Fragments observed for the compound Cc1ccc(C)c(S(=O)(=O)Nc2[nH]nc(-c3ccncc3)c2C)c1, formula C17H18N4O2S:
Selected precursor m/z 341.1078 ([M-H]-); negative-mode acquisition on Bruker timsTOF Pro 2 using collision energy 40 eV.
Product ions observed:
strong (>30%): 105.0713 [C8H9-] 169.0332 [C8H9O2S-]
medium (5-30%): 63.9628 [O2S-]
weak (<5%): 121.0657
Collision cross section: 181.1
